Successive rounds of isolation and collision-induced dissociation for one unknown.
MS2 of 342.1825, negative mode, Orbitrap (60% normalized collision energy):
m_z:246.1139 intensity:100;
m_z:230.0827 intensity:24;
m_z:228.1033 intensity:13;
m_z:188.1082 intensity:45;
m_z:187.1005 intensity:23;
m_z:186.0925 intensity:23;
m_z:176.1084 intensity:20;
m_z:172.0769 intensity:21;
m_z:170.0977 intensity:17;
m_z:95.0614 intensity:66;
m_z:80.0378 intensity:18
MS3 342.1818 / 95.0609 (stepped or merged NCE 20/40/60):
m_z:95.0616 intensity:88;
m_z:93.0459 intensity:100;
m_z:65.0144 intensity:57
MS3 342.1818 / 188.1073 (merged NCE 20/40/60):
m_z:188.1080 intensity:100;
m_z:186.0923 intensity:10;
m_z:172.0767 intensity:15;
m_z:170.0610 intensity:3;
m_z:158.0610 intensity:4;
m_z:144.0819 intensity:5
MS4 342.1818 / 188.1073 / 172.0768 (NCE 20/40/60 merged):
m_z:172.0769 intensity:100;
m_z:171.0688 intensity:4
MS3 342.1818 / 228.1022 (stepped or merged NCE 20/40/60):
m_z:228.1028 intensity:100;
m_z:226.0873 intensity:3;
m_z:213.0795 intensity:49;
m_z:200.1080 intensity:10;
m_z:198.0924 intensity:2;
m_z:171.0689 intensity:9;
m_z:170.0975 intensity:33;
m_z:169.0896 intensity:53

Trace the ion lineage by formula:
C19H24N3O3-, minus C14H17NO3 gives C5H7N2-
C19H24N3O3-, minus C7H10N2O2 gives C12H14NO-, minus CH4 gives C11H10NO-
C19H24N3O3-, minus C5H10N2O gives C14H14NO2-
adduct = [M-H]-
formula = C19H25N3O3
smiles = COC(=O)C1=C(C)NC2=C(C(=O)CC(C)(C)C2)C1c1cnn(C)c1C
